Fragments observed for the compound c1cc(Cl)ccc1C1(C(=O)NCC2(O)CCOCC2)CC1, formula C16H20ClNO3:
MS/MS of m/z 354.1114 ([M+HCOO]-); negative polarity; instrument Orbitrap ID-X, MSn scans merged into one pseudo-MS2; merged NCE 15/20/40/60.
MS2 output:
41.9983 34 CNO-
44.9977 38
69.0344 2 C4H5O-
156.0666 13 C7H10NO3-
308.1058 100 C16H19ClNO3-
